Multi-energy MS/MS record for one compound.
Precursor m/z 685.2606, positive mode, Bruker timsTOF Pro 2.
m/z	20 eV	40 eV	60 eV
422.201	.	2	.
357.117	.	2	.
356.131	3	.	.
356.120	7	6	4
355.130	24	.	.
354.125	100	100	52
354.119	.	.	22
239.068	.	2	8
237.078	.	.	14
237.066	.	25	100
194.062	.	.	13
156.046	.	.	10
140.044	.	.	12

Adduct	[2M+Na]+
Fragments	354.125 C17H21N3NaO2S+; 194.062 C8H13NNaOS+
Formula	C17H21N3O2S
Smiles	Cc1ccccc1-c1nnc(SCC(=O)NC2CCCCC2)o1
